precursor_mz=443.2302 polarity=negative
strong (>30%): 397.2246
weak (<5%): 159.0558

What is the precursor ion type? [M+HCOO]-. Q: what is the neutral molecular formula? C22H30N4O3. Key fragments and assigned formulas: 397.2246 C22H29N4O3-; 159.0558 C9H7N2O-. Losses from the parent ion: CH2O2 (formic acid from the adduct) to 397.2246. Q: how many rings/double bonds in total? 10. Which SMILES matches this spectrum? CC1(O)CCN(C2CCN(C(=O)CCNC(=O)c3cc4ccccc4[nH]3)CC2)C1. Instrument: Orbitrap ID-X. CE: NCE 15%.
